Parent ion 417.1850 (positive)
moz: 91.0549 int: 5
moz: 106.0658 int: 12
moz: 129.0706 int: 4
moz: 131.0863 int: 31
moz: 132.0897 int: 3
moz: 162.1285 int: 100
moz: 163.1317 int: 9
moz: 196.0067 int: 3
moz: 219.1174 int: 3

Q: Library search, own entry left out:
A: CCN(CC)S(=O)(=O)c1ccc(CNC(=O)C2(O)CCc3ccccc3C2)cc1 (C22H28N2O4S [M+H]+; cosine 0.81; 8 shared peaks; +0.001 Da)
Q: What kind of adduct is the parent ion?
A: [M+H]+
Q: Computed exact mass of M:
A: 416.1770
Q: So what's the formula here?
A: C22H28N2O4S
Q: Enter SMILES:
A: CC(C)CNS(=O)(=O)c1ccc(CNC(=O)C2(O)CCc3ccccc3C2)cc1
Q: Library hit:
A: 2-hydroxy-N-({4-[(2-methylpropyl)sulfamoyl]phenyl}methyl)-1,2,3,4-tetrahydronaphthalene-2-carboxamide
Q: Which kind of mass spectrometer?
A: Bruker timsTOF Pro 2
Q: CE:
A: 40 eV
Q: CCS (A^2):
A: 203.2
